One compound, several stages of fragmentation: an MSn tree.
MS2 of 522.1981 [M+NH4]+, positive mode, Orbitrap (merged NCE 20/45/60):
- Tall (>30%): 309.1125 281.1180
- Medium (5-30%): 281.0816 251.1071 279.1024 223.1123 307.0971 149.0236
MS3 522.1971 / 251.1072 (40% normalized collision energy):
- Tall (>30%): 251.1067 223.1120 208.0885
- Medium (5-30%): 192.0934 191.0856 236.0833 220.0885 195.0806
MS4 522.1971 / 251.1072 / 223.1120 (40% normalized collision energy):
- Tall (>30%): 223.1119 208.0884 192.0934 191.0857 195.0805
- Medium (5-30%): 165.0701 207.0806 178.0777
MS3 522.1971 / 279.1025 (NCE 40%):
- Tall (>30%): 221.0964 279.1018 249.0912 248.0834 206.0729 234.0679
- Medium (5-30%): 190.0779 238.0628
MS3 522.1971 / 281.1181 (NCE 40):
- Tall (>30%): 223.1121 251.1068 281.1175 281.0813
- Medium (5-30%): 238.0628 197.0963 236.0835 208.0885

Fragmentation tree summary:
C25H32NO11+, minus C8H17NO9 gives C17H15O2+, minus CO gives C16H15O+
C25H32NO11+, minus C7H17NO8 gives C18H15O3+
C25H32NO11+, minus C7H15NO8 gives C18H17O3+
- Identify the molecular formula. C25H28O11
- To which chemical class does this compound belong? Phenylpropanoids and polyketides > 2-arylbenzofuran flavonoids
- To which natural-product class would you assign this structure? Shikimates and Phenylpropanoids > Lignans > Neolignans
- Suggested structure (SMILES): COc1cc(C(O)CCOC2OC(CO)C(O)C(O)C2O)cc2cc(-c3ccc4c(c3)OCO4)oc12
- Found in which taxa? Styrax obassis
